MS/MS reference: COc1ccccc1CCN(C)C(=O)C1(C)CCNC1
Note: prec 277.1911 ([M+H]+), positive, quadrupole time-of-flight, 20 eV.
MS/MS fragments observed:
84.081;13 C5H10N+, 112.076;15 C6H10NO+, 135.081;15 C9H11O+, 166.123;72 C10H16NO+, 178.124;6 C11H16NO+,
248.165;3 C15H22NO2+, 277.192;100 C16H25N2O2+
CCS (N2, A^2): 163.2
